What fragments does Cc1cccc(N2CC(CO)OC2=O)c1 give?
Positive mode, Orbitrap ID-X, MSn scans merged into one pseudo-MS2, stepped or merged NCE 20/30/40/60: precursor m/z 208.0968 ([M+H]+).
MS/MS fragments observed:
m/z:51.0229 | I:0.05
m/z:57.0335 | I:0.06
m/z:65.0385 | I:0.38
m/z:77.0385 | I:0.05
m/z:91.0542 | I:0.65
m/z:92.0621 | I:0.18
m/z:93.0698 | I:0.13
m/z:95.0491 | I:0.05
m/z:106.0651 | I:0.06
m/z:109.0648 | I:0.06
m/z:118.0651 | I:0.19
m/z:120.0807 | I:1.00
m/z:130.0652 | I:0.06
m/z:131.0729 | I:0.06
m/z:134.0599 | I:0.11
m/z:134.0963 | I:0.06
m/z:146.0964 | I:0.12
m/z:152.0705 | I:0.05
m/z:164.1069 | I:0.04
m/z:208.0968 | I:0.24
